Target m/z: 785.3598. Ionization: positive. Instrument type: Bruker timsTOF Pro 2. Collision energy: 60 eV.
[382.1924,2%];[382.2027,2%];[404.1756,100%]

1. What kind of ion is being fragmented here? [2M+Na]+
2. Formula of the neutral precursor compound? C22H24FN3O2
